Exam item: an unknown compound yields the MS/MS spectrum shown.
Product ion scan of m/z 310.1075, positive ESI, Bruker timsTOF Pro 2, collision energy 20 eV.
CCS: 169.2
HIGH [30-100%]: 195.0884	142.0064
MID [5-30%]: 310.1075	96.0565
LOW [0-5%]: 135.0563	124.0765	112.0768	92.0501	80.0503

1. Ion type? [M+H]+
2. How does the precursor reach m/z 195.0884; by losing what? C5H6ClN
3. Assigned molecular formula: C13H16ClN5O2
4. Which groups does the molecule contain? amide, methoxy, pyrrolidine, aryl chloride
5. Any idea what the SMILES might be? COC1CN(C(=O)c2cc(Cl)cn2C)CC1c1c[nH]nn1
